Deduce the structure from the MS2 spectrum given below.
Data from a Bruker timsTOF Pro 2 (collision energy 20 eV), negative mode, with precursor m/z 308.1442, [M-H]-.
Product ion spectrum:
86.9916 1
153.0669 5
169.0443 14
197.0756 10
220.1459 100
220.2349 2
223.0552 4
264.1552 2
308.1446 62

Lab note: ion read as [M-H]-, so M = 308.1442 + 1.0073 = 309.1515 Da.
Of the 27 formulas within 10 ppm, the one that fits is C15H23N3O2S (+1.2 ppm, RDBE 6).
Taking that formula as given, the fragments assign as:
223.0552 C10H11N2O2S-, loss of C5H11N
197.0756 C9H13N2OS-, loss of C6H9NO
169.0443 C7H9N2OS-, loss of C8H13NO
The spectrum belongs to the C15H23N3O2S compound CCCc1cc(O)nc(SC(C)C(=O)NC2CCCC2)n1.
